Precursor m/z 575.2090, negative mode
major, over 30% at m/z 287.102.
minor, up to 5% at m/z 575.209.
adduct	[2M-H]-
formula	C13H15F3N2O2
fragments	287.102 C13H14F3N2O2-
instrument	Bruker timsTOF Pro 2
collision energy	20 eV
ccs	220.6
